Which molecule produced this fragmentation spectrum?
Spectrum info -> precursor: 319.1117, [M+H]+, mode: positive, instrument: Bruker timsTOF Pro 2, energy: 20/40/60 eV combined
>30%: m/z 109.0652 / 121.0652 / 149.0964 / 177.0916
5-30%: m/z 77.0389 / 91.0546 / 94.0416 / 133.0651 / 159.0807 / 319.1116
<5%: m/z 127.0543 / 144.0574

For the [M+H]+ case the neutral comes to 319.1117 - 1.0073 = 318.1044 Da.
Mass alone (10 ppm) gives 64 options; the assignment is C16H18N2O3S, error +1.9 ppm, RDBE 9.
Which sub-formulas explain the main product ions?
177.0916 C11H13O2+, loss of C5H6N2OS
149.0964 C10H13O+, loss of C6H6N2O2S
121.0652 C8H9O+, loss of C8H10N2O2S
109.0652 C7H9O+, loss of C9H10N2O2S
91.0546 C7H7+, loss of C9H12N2O3S
Record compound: (1r,3r)-3-hydroxy-1-(4-methoxyphenyl)-N-[(1,3-thiazol-2-yl)methyl]cyclobutane-1-carboxamide [C16H18N2O3S] COc1ccc(C2(C(=O)NCc3nccs3)CC(O)C2)cc1
